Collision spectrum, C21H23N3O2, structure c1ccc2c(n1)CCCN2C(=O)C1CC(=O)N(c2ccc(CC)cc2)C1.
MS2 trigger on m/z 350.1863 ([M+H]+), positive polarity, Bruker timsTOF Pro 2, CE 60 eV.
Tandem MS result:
135.0927/100 C8H11N2+
134.0974/96 C9H12N+
189.1032/54 C11H13N2O+
133.0769/46 C8H9N2+
119.0738/39 C8H9N+
106.0658/23 C7H8N+
118.0658/14 C8H8N+
119.0612/9 C7H7N2+
132.0772/9
91.0549/7 C7H7+
79.0551/6 C6H7+
105.0707/6 C8H9+
77.0400/5 C6H5+
Ion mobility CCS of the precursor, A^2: 198.6
